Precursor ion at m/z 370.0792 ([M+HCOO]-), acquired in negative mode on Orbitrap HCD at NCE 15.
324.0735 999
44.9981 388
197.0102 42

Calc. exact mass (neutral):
325.0805
Composition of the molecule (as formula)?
C12H15ClF3N3O2
Assign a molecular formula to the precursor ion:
C13H16ClF3N3O4-
What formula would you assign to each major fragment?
324.0735 C12H14ClF3N3O2-, 197.0102 C6H5ClF3N2-
What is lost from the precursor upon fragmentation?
CH2O2 (formic acid from the adduct) to 324.0735
How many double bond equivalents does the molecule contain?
5
Top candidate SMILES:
Cc1c(Cl)c(C(F)(F)F)nn1CC(=O)NCC1CCCO1
